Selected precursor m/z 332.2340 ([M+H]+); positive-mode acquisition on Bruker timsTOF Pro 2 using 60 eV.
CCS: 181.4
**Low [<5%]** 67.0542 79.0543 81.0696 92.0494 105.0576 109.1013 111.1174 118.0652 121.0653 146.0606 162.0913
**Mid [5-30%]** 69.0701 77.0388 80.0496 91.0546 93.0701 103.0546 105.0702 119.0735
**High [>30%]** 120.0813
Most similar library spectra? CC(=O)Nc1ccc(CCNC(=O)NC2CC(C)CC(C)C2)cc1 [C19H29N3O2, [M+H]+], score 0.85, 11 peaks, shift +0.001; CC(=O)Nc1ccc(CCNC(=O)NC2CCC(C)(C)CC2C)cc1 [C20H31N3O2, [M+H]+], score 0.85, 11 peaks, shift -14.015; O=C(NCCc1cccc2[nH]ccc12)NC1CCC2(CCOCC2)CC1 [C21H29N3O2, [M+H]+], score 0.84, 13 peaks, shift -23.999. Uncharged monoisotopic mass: 331.2260. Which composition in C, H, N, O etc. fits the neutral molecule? C19H29N3O2. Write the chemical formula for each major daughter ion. 120.0813 C8H10N+; 91.0546 C7H7+; 77.0388 C6H5+. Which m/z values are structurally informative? 91.0546 = benzyl/tropylium; 77.0388 = phenyl. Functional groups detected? amide; urea; benzene ring. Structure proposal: CC1CCC(CNC(=O)NCc2cccc(CNC(C)=O)c2)CC1.
